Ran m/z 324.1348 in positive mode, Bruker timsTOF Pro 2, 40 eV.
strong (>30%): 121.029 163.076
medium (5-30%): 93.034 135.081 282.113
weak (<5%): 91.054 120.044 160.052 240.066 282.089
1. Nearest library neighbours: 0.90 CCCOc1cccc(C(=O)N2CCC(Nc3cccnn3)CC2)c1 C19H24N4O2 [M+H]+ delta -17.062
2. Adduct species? [M+H]+
3. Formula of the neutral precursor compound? C18H17N3O3
4. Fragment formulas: 163.076 C10H11O2+, 135.081 C9H11O+, 121.029 C7H5O2+, 93.034 C6H5O+
5. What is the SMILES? CCCOc1cccc(C(=O)Nc2ccc(-c3nnco3)cc2)c1
